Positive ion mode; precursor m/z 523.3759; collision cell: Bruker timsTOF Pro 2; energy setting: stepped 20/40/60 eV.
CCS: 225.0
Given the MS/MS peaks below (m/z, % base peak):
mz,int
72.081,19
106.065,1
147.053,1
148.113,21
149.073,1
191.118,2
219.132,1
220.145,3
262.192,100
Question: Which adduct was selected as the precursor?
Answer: [2M+H]+
Question: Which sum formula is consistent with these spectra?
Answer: C15H23N3O
Question: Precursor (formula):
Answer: C30H47N6O2+
Question: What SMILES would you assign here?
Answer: CC(C)Nc1cccc(CNC(=O)N(C)C2CC2)c1
